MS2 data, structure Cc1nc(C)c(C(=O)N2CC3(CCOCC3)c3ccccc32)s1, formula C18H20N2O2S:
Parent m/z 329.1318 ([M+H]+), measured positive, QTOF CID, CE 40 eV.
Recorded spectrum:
peakList = {70.9961: 13.3, 112.0222: (19.0, "C5H6NS+"), 114.0372: (2.3, "C5H8NS+"), 130.0657: (4.5, "C9H8N+"), 132.0452: (3.1, "C8H6NO+"), 140.0171: (100.0, "C6H6NOS+"), 144.0814: (4.8, "C10H10N+"), 160.0763: (3.7, "C10H10NO+"), 190.1234: (7.9, "C12H16NO+"), 329.1324: (67.5, "C18H21N2O2S+")}
CCS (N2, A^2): 180.8
